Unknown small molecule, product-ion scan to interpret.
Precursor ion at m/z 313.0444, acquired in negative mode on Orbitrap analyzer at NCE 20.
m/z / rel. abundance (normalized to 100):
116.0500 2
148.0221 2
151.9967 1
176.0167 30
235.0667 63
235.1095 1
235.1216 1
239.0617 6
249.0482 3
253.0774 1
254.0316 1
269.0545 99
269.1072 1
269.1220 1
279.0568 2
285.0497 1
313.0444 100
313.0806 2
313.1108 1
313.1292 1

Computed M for [M-H]-: 313.0444 + 1.0073 = 314.0517
Mass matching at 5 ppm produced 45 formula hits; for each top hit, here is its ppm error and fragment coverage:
C16H11FN2O2S -2.7 ppm, 98%
C7H13F2N6O2PS -3.1 ppm, 98%
C9H16F5O2PS -3.8 ppm, 82%
Tie-break: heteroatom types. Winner C16H11FN2O2S (-2.7 ppm, RDBE 12); runner-up C7H13F2N6O2PS needs more element kinds.
Diagnostic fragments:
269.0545 C15H10FN2S-, loss of CO2
239.0617 C14H8FN2O-, loss of C2H2OS
235.0667 C15H8FN2-, loss of CH2O2S
176.0167 C9H6NOS-, loss of C7H4FNO
Conclusion: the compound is c1ccc2c(c1)NC(=O)C21SCC(=O)N1c1cccc(F)c1, formula C16H11FN2O2S.
